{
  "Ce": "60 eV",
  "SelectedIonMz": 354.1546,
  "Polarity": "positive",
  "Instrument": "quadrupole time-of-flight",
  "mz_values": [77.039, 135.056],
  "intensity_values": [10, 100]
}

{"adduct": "[M+H]+", "neutral_mass": "353.1463", "candidate_formulas": "C16H18F3N5O (+2.8 ppm), C16H26F3NS2 (+4.1 ppm), C11H24F4N3O3P (-5.1 ppm), C10H23ClF3N5O3 (+9.0 ppm); 53 CHNOPSFCl formulas within 10 ppm", "formula": "C16H18F3N5O", "precursor_ion": "C16H19F3N5O+", "name": "1-{4H,5H,6H-pyrrolo[1,2-b]pyrazole-2-carbonyl}-3-[5-(trifluoromethyl)-1H-imidazol-2-yl]piperidine", "smiles": "O=C(c1cc2n(n1)CCC2)N1CCCC(c2ncc(C(F)(F)F)[nH]2)C1"}
